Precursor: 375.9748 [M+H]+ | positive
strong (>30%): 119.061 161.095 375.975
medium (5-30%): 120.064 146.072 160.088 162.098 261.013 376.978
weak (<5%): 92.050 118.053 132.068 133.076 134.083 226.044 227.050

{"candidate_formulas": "C13H11Cl2N3O2S2 (+1.5 ppm), C10H7FN5O4PS2 (+3.8 ppm), C15H7FN3O2PS2 (-7.0 ppm), C10H2ClF3N7O2P (+7.2 ppm), C14H8Cl2FNO6 (-10.0 ppm); 125 CHNOPSFCl formulas within 10 ppm", "formula": "C13H11Cl2N3O2S2", "precursor_ion": "C13H12Cl2N3O2S2+", "fragments": "161.095 C9H11N3+, 146.072 C8H8N3+, 119.061 C7H7N2+", "groups": "aniline nitrogen; nitrile; sulfonamide; benzene ring; thiophene; aryl chloride", "smiles": "CN(C)c1ccc(C#N)c(NS(=O)(=O)c2cc(Cl)sc2Cl)c1", "name": "2,5-dichloro-N-[2-cyano-5-(dimethylamino)phenyl]thiophene-3-sulfonamide", "instrument": "Bruker timsTOF Pro 2", "collision_energy": "stepped 20/40/60 eV", "ccs": "183.6"}
